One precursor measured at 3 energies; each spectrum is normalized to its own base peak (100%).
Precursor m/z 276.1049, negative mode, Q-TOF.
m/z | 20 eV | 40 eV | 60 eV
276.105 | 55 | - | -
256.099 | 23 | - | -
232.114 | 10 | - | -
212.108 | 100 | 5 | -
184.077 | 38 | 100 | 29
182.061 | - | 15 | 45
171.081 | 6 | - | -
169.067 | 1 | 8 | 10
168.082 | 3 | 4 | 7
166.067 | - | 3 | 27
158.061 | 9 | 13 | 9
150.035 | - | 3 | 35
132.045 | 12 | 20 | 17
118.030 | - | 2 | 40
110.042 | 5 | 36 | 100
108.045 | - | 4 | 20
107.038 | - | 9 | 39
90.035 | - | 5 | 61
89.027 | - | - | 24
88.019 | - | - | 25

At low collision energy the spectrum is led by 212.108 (C14H14NO-); at high energy, 110.042 (C6H5FN-) takes over.
Which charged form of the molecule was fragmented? [M-H]-. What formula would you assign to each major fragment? 256.099 C15H14NO3-, 232.114 C14H15FNO-, 212.108 C14H14NO-, 184.077 C12H10NO-, 182.061 C12H8NO-, 158.061 C10H8NO-, 132.045 C8H6NO-, 118.030 C7H4NO-. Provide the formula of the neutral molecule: C15H16FNO3. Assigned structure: O=C(CC1=CCCCC1)Nc1cc(C(=O)O)ccc1F.
